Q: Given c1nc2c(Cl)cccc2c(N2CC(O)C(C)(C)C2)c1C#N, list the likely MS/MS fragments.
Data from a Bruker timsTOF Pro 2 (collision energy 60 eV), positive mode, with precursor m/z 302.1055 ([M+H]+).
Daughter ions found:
153.046 50
154.053 49
156.068 13
163.019 26
180.056 75
181.064 68
188.014 29
189.022 30
190.019 19
204.032 14
215.026 24
216.033 100
Ion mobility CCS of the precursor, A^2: 170.4
